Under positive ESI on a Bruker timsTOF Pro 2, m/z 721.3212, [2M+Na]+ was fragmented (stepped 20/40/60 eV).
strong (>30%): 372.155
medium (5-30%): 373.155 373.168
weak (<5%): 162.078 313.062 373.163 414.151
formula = C18H19N7O
fragments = 372.155 C18H19N7NaO+
smiles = CN(CC(=O)NCCc1c[nH]c2ccccc12)c1ncnc2nc[nH]c12
